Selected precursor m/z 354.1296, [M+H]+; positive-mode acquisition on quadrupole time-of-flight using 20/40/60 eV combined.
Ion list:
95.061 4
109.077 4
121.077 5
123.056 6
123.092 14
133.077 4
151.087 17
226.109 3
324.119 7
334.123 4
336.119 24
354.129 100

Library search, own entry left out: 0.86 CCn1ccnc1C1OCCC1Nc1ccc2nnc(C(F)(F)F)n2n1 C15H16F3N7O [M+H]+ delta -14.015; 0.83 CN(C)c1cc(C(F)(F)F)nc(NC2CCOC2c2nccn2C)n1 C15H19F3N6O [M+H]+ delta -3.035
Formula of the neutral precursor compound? C14H14F3N7O
What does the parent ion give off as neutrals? H2O (water) to 336.119
IHD? 10
Putative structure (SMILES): Cn1ccnc1C1OCCC1Nc1ccc2nnc(C(F)(F)F)n2n1
